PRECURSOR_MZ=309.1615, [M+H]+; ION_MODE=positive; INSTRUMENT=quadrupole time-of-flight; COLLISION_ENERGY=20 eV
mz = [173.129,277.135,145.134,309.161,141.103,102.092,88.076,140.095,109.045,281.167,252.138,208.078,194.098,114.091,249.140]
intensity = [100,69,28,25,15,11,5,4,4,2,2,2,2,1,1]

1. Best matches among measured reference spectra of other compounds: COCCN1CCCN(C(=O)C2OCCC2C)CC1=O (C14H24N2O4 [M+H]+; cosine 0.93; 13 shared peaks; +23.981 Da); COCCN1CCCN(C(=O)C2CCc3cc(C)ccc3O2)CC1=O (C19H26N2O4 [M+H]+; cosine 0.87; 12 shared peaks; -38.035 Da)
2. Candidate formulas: C16H21FN2O3 (+2.0 ppm), C11H22ClFN6O (+4.7 ppm), C19H20N2O2 (+5.7 ppm); 27 CHNOPSFCl formulas within 10 ppm
3. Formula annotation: C16H21FN2O3
4. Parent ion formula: C16H22FN2O3+
5. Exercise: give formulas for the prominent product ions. 277.135 C15H18FN2O2+, 173.129 C8H17N2O2+, 145.134 C7H17N2O+, 141.103 C7H13N2O+, 102.092 C5H12NO+
6. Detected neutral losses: CH4O (methanol) to 277.135
7. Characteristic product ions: 109.045 = fluorobenzyl
8. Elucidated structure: COCCN1CCCN(C(=O)Cc2ccc(F)cc2)CC1=O
